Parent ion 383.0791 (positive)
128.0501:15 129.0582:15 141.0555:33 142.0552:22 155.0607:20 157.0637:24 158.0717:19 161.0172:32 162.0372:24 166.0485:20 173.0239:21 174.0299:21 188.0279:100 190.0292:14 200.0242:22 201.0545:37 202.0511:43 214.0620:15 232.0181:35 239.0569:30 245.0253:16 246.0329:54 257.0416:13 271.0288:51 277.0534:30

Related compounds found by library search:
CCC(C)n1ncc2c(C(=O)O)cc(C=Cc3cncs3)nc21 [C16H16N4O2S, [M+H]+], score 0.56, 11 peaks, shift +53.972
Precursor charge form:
[M+H]+
Formulas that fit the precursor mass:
C16H13F3N4O2S (+1.8 ppm), C13H26Cl2FO3PS (+4.4 ppm), C14H17ClF2N2O6 (-6.5 ppm), C14H21ClFN2O3PS (+9.2 ppm); 190 CHNOPSFCl formulas within 10 ppm
Chemical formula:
C16H13F3N4O2S
Proposed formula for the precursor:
C16H14F3N4O2S+
Assign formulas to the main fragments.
271.0288 C12H7N4O2S+, 158.0717 C9H8N3+
Propose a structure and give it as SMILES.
CC(C)n1ncc2c(C(=O)O)cc(C=Cc3cnc(C(F)(F)F)s3)nc21
Instrument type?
Bruker timsTOF Pro 2
Energy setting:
60 eV
CCS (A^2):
192.9
